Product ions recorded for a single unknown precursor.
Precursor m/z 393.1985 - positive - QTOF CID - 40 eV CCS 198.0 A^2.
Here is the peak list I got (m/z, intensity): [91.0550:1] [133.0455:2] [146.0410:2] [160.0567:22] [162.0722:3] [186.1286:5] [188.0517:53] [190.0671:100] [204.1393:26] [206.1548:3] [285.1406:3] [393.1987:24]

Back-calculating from [M+H]+, 393.1985 - 1.0073 yields a neutral mass of 392.1912 Da.
The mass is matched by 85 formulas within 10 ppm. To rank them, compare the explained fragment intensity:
C24H25FN2O2 +3.1 ppm, 100%
C21H26F2N2O3 +0.2 ppm, 99%
C17H33N2O4PS +3.5 ppm, 86%
C18H31Cl2FN4 +0.6 ppm, 82%
C16H30ClFN6S -3.3 ppm, 82%
Assigned: C24H25FN2O2; ppm error +3.1; rings + double bonds 13.
Peak-by-peak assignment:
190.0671 C11H9FNO+, loss of C13H17NO
188.0517 C11H7FNO+, loss of C13H19NO
162.0722 C10H9FN+, loss of C14H17NO2
160.0567 C10H7FN+, loss of C14H19NO2
Annotated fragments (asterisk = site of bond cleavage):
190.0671 *C(=O)c1cc2ccc(F)cc2nc1C
188.0517 *C(=O)c1cc2ccc(F)cc2nc1C
162.0722 *c1cc2ccc(F)cc2nc1C
160.0567 *c1cc2ccc(F)cc2nc1C
Our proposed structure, Cc1nc2cc(F)ccc2cc1C(=O)N1CCC(CO)(Cc2ccccc2)CC1, matches the formula C24H25FN2O2.
